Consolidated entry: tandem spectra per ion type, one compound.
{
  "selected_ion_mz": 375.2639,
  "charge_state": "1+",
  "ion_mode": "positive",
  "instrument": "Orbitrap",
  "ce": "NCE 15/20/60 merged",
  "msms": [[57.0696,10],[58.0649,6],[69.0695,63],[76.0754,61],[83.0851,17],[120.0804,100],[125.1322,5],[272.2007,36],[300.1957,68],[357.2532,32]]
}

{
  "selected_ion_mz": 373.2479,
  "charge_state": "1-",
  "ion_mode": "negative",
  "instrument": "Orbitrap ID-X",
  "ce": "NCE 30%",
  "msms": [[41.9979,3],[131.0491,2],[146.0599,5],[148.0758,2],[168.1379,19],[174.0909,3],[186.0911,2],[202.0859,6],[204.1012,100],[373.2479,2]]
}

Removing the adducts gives 374.2566 from 375.2639 as [M+H]+, 374.2552 from 373.2479 as [M-H]-.
Question: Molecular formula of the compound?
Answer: C22H34N2O3
Question: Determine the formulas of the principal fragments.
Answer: from the [M+H]+ precursor, 300.1957 C19H26NO2+; 272.2007 C18H26NO+; 120.0804 C8H10N+; 76.0754 C3H10NO+; 69.0695 C5H9+
Question: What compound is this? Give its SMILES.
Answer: CC(CO)NC(=O)C(Cc1ccccc1)NC(=O)C1CCC(C(C)C)CC1
